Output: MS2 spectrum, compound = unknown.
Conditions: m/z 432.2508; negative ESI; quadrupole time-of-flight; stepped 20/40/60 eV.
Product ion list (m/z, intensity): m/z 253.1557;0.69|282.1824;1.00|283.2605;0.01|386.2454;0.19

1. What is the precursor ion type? [M+HCOO]-
2. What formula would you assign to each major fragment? 386.2454 C22H32N3O3-; 282.1824 C14H24N3O3-; 253.1557 C13H21N2O3-
3. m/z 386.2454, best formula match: C22H32N3O3-
4. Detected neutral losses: CH2O2 (formic acid from the adduct) to 386.2454
5. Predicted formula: C22H33N3O3
6. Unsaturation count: 8
7. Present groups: amide; lactam; tertiary amine; benzene ring; morpholine
8. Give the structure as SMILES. CC1CN(CCCNC(=O)C2CC(=O)N(CCc3ccccc3)C2)CC(C)O1
